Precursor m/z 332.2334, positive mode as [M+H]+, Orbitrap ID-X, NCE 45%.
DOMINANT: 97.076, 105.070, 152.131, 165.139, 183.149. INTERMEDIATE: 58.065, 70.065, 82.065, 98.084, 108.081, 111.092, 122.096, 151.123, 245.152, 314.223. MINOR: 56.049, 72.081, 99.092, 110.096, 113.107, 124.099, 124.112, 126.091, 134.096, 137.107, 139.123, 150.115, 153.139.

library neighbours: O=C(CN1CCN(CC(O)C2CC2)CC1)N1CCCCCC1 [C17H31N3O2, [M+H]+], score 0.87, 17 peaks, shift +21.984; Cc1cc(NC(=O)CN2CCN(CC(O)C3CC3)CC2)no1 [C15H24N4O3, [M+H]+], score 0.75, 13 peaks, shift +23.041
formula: C19H29N3O2
groups: amide, alcohol, tertiary amine, benzene ring, piperazine
smiles: Cc1ccc(CNC(=O)CN2CCN(CC(O)C3CC3)CC2)cc1
